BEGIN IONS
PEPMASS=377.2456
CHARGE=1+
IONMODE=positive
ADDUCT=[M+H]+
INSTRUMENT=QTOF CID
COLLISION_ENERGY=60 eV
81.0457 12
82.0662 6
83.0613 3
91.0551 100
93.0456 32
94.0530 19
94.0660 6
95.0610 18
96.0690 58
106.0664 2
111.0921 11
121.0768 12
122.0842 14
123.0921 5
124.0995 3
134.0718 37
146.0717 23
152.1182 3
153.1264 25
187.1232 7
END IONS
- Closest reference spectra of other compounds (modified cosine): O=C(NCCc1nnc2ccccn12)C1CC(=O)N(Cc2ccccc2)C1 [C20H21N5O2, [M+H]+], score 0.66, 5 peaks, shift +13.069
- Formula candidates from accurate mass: C22H28N6 (+2.1 ppm), C26H32O2 (-5.1 ppm), C22H33FN2S (+9.2 ppm); 33 CHNOPSFCl formulas within 10 ppm
- Elemental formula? C22H28N6
- What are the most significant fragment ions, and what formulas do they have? 134.0718 C7H8N3+, 96.0690 C5H8N2+, 91.0551 C7H7+
- Substructure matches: secondary amine; tertiary amine; benzene ring; pyridine; piperazine; pyrrolidine
- SMILES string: c1ccc(CN2CCN3CC(NCCc4nnc5ccccn45)CC3C2)cc1
